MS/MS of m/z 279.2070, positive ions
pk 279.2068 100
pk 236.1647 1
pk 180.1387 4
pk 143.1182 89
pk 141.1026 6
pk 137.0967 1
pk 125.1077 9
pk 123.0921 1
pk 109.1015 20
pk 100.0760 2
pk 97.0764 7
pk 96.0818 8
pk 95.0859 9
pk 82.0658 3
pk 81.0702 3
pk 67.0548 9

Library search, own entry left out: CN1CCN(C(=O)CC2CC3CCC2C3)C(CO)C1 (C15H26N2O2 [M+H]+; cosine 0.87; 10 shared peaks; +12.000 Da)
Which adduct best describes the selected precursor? [M+H]+
Which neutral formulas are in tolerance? C16H26N2O2 (+1.1 ppm), C9H26N8S (-1.4 ppm), C13H27FN2O3 (-3.0 ppm), C14H31O3P (-4.9 ppm), C14H25F3N2 (+9.8 ppm); 8 CHNOPSFCl formulas within 10 ppm
Which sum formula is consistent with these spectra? C16H26N2O2
Fragment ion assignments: 143.1182 C7H15N2O+, 109.1015 C8H13+, 95.0859 C7H11+
Annotation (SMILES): O=C(CC1CC2CCC1C2)N1CCN2CC(O)CC2C1
Which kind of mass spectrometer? Bruker timsTOF Pro 2
Collision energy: stepped 20/40/60 eV
CCS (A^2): 176.1
